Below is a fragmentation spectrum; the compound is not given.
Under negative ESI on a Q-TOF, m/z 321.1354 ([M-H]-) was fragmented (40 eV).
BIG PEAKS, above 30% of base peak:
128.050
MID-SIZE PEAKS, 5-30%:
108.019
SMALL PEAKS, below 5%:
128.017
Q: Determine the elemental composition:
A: C18H18N4O2
Q: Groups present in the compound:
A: amide, benzene ring, pyridine, pyrazole
Q: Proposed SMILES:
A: O=C(Nc1cnn(CC2CCCO2)c1)c1ccnc2ccccc12
